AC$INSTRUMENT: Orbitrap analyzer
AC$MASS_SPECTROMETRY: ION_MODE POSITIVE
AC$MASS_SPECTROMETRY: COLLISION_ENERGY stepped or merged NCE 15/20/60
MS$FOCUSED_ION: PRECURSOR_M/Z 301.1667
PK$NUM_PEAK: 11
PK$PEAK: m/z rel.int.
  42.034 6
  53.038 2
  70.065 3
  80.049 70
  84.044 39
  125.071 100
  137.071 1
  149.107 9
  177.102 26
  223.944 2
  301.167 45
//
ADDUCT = [M+H]+
FORMULA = C16H20N4O2
FRAGMENTS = 125.071 C6H9N2O+; 84.044 C4H6NO+; 80.049 C5H6N+
SMILES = Cc1cc(OC2CCN(C(=O)Cn3cccc3)C2)nc(C)n1
